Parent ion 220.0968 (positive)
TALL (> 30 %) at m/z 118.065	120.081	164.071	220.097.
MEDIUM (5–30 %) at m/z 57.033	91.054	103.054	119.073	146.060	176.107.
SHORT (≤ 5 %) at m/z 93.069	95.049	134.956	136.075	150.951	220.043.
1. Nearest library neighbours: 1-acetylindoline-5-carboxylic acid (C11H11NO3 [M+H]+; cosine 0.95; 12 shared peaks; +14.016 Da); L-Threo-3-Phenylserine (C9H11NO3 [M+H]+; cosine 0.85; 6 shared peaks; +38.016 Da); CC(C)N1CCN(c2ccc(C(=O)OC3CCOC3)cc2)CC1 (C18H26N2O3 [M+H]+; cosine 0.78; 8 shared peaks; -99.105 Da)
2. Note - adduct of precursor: [M+H]+
3. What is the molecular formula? C12H13NO3
4. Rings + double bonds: 7
5. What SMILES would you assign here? CCC(=O)N1CCc2cc(C(=O)O)ccc21
6. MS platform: Orbitrap ID-X
7. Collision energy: merged NCE 20/30/60
